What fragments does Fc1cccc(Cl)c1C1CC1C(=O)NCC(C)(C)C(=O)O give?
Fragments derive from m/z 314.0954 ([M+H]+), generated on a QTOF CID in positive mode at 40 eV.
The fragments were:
ProductMz | rel. int. | assignment
133.0455 | 516 | C9H6F+
134.0534 | 999 | C9H7F+
143.0065 | 368 | C7H5ClF+
149.0167 | 83 | 
161.0403 | 51 | C10H6FO+
162.0480 | 534 | 
169.0225 | 572 | C9H7ClF+
197.0168 | 841 | C10H7ClFO+
